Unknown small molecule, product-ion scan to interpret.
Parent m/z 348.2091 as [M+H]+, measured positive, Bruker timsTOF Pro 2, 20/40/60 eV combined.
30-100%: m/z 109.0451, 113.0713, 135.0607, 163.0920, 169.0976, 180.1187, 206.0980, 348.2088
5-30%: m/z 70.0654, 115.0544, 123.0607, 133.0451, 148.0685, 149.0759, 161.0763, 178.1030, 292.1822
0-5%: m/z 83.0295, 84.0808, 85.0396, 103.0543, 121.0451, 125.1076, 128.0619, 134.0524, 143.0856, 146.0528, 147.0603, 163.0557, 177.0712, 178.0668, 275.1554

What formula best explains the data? C19H26FN3O2. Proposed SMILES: CCC(=O)N1CCC(NC(=O)N2CCC(c3cccc(F)c3)CC2)C1.
